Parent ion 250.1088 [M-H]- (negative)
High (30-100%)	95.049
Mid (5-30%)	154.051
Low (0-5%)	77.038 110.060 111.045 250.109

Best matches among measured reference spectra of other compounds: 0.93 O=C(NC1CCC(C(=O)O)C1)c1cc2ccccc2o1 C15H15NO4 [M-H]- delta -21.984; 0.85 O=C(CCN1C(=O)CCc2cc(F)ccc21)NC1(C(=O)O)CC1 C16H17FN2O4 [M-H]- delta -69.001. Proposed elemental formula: C13H17NO4. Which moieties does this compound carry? carboxylic acid; amide; furan. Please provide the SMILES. CCc1ccc(C(=O)NC2CCC(C(=O)O)C2)o1. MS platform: Bruker timsTOF Pro 2. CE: 40 eV. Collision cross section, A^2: 175.1.
